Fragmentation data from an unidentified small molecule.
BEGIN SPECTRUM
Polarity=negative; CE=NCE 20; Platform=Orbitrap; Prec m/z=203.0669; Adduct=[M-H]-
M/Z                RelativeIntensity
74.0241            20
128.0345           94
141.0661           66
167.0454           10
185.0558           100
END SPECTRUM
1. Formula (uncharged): C7H12N2O5
2. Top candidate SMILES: NC(CCC(=O)NCC(=O)O)C(=O)O
3. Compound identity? gamma-Glu-Gly
